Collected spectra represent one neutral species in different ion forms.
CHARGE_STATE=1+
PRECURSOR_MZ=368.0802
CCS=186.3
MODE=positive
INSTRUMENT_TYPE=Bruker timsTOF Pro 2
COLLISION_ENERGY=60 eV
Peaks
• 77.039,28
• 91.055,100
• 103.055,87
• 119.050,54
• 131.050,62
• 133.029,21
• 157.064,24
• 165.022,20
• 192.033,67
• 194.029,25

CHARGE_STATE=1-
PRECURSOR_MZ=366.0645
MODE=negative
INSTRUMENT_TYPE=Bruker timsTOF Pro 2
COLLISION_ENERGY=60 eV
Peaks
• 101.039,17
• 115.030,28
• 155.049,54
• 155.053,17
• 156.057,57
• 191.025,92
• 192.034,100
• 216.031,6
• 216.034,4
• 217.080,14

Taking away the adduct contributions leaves 367.0729 from 368.0802 as [M+H]+; 367.0718 from 366.0645 as [M-H]-.
FORMULA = C19H14ClN3O3
FRAGMENTS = from the [M-H]- precursor, 216.034 C11H7ClN3-, 192.034 C9H7ClN3-, 156.057 C9H6N3-, 101.039 C8H5-
SMILES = O=C1OC(C(=O)Nc2ccc(Cl)cc2-n2cccn2)Cc2ccccc21
